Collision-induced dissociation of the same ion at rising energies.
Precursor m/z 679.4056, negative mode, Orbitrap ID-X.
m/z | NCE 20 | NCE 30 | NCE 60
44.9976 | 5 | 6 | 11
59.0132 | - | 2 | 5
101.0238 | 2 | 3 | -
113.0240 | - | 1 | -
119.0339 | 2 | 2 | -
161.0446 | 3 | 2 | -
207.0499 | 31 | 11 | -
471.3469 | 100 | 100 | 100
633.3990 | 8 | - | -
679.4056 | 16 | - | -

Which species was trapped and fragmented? [M+HCOO]-
Main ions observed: 471.3469 C30H47O4-; 207.0499 C7H11O7-; 44.9976 CHO2-
MolecularFormula: C36H58O9
Compound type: Lipids and lipid-like molecules > Prenol lipids
Suggested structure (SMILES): CC1(C)CCC2(C(=O)OC3OC(CO)C(O)C(O)C3O)CCC3(C)C(=CCC4C5(C)CCC(O)C(C)(CO)C5CCC43C)C2C1
